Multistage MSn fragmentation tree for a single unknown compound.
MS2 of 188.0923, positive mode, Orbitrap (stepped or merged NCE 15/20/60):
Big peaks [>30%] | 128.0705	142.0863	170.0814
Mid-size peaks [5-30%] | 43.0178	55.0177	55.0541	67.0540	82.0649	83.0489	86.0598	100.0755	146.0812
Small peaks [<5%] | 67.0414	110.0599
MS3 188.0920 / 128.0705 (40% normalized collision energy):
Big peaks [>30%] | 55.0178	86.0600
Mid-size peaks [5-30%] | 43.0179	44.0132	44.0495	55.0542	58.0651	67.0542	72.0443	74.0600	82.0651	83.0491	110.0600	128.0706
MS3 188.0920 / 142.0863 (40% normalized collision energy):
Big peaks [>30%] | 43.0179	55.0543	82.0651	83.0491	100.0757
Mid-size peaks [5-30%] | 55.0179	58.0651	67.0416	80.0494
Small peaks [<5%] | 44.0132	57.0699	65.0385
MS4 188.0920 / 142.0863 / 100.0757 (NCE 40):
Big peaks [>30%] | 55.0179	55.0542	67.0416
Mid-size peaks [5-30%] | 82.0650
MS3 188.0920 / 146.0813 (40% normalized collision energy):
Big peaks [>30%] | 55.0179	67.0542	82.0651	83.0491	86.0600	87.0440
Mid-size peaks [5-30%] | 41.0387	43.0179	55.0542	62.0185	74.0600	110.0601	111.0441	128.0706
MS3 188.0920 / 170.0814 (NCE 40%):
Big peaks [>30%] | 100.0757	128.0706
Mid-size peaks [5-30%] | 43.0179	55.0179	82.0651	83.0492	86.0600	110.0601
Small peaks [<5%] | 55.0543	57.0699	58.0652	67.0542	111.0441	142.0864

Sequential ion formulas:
C8H14NO4+, minus C2H4O2 gives C6H10NO2+
C8H14NO4+, minus CH2O2 gives C7H12NO2+, minus C2H2O gives C5H10NO+
C8H14NO4+, minus C2H2O gives C6H12NO3+
C8H14NO4+, minus H2O gives C8H12NO3+
Q: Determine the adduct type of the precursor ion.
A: [M+H]+
Q: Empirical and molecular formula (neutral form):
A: C8H13NO4
Q: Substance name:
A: Alaremycin 2
Q: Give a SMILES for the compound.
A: CC(=O)NC(C)C(=O)CCC(=O)O
